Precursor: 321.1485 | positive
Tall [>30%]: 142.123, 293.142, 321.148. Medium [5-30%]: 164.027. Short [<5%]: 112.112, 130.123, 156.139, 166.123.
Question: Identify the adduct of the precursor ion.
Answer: [M+H]+
Question: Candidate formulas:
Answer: C13H24N2O5S (+2.0 ppm), C16H21ClN4O (+2.6 ppm), C9H15F3N10 (-6.6 ppm), C14H25O6P (+7.3 ppm), C19H19F3O (+7.6 ppm); 44 CHNOPSFCl formulas within 10 ppm
Question: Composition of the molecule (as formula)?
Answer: C16H21ClN4O
Question: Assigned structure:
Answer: OCCC1CCCN(Cc2cn(-c3ccc(Cl)cc3)nn2)C1
Question: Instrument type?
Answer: Bruker timsTOF Pro 2
Question: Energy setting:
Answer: 20 eV
Question: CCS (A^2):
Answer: 179.9
